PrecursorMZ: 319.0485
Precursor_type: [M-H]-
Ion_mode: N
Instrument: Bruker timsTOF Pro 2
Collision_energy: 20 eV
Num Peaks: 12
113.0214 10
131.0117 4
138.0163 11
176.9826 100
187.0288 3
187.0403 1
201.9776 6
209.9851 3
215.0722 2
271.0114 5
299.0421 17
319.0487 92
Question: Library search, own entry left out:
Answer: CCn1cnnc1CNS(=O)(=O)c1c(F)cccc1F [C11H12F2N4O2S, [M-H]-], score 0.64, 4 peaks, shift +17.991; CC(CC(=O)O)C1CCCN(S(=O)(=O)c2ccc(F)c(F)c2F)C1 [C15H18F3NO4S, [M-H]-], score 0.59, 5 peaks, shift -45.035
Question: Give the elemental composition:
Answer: C11H11F3N4O2S
Question: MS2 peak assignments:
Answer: 299.0421 C11H9F2N4O2S-, 271.0114 C9H5F2N4O2S-, 201.9776 C7H2F2NO2S-, 176.9826 C6H3F2O2S-, 131.0117 C6H2F3-
Question: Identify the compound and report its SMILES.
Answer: CCn1cnnc1CNS(=O)(=O)c1ccc(F)c(F)c1F
